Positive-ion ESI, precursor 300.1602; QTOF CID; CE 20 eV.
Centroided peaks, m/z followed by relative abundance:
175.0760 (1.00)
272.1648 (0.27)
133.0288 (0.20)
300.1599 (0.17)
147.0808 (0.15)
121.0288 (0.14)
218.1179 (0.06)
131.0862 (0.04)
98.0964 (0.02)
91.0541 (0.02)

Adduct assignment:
[M+H-NH3]+
Anyone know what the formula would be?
C18H24N2O3
Key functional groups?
amide, benzene ring
Name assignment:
N-(1-carbamoylcyclopentyl)-2-(cyclopropylmethoxy)-N-methylbenzamide
Deduced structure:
N(C)(C(=O)c1ccccc1OCC1CC1)C1(C(N)=O)CCCC1
